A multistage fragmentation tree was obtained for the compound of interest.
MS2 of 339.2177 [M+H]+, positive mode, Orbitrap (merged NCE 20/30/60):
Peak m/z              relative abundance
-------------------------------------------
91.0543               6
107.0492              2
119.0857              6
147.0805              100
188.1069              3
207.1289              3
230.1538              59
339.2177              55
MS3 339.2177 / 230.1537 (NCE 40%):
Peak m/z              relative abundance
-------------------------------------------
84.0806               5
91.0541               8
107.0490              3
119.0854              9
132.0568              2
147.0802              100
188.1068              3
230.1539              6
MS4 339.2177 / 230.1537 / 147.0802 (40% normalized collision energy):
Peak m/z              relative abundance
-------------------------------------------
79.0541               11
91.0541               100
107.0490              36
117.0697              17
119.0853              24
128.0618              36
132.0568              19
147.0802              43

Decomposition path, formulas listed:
C20H27N4O+, minus C5H7N3 gives C15H20NO+, minus C5H9N gives C10H11O+
Question: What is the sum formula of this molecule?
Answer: C20H26N4O
Question: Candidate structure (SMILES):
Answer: n1cnccc1N(C)C1CCN(CCc2ccc3c(c2)CCO3)CC1
